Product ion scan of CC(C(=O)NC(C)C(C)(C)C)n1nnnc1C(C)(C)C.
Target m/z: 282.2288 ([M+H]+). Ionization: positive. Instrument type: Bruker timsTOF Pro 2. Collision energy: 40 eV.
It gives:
- 128.1438 | 1.00 C8H18N+
- 127.0977 | 0.05 C5H11N4+
- 100.1126 | 0.19 C6H14N+
- 85.1016 | 0.60 C6H13+
- 83.0864 | 0.04 C6H11+
- 72.0449 | 0.12 C3H6NO+
Ion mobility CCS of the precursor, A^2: 172.4
